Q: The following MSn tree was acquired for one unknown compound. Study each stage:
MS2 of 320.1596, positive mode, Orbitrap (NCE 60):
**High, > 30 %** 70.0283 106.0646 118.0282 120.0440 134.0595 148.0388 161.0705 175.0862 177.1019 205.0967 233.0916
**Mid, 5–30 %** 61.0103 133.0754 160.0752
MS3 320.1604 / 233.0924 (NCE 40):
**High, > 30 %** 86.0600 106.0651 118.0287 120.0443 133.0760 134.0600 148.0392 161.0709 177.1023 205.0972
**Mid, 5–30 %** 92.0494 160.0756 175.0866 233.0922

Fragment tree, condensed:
C16H22N3O4+, minus C4H9NO gives C12H13N2O3+
1. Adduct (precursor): [M+H]+
2. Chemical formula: C16H21N3O4
3. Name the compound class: Benzoic acids and derivatives
4. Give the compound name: 3,5-bis(4-morpholinylcarbonyl)phenylamine
5. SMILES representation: C1CN(C(=O)c2cc(N)cc(C(=O)N3CCOCC3)c2)CCO1
